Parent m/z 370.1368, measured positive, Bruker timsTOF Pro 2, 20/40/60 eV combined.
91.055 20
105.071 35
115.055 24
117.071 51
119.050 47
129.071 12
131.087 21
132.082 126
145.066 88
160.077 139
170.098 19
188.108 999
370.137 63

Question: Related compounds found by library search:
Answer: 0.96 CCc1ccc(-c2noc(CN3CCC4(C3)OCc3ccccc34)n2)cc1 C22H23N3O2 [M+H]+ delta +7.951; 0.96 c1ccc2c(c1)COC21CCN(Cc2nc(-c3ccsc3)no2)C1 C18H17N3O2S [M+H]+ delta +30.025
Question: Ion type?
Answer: [M+H]+
Question: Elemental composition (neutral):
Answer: C20H17F2N3O2
Question: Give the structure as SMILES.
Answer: Fc1ccc(-c2noc(CN3CCC4(C3)OCc3ccccc34)n2)cc1F
